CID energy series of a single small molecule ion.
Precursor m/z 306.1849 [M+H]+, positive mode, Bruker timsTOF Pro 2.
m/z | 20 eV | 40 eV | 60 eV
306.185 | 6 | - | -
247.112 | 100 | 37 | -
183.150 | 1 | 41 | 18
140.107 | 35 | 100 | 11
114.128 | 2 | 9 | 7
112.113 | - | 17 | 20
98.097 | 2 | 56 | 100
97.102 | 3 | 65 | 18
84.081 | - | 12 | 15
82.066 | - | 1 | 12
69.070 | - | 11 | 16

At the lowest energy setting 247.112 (C10H19N2O3S+) is the base peak; at the highest, 98.097 (C6H12N+) is.
1. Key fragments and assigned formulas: 247.112 C10H19N2O3S+, 183.150 C10H19N2O+, 140.107 C8H14NO+, 112.113 C7H14N+, 98.097 C6H12N+, 97.102 C7H13+, 84.081 C5H10N+, 82.066 C5H8N+
2. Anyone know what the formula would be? C13H27N3O3S
3. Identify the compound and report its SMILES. C1C(C)C(C)CCN1C(=O)NCCS(=O)(=O)NC(C)C
